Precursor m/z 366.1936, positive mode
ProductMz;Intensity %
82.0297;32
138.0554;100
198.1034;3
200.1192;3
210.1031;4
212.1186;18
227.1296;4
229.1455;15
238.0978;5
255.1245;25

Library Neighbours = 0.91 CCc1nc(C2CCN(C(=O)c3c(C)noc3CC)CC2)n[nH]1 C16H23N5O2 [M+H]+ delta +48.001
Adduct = [M+H]+
Neutral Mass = 365.1852
Formula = C20H23N5O2
Smiles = CCc1onc(C)c1C(=O)N1CCCC(c2n[nH]c(-c3ccccc3)n2)C1
Instrument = Bruker timsTOF Pro 2
Collision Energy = 40 eV
Ccs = 185.6
